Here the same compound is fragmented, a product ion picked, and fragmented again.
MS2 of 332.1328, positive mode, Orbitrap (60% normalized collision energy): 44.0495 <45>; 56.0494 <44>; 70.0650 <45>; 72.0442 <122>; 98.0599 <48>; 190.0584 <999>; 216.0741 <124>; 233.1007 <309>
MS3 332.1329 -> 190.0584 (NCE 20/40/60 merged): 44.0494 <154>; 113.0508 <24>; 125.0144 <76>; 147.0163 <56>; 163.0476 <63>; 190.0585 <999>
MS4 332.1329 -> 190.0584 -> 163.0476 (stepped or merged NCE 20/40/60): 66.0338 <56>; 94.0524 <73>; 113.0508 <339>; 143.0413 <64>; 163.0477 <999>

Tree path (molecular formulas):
C13H17F3N5O2+ -(C6H10N2O2)-> C7H7F3N3+ -(CHN)-> C6H6F3N2+
Adduct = [M+H]+
Formula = C13H16F3N5O2
Smiles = CC(=O)NCC(=O)N1CCN(c2cc(C(F)(F)F)ncn2)CC1
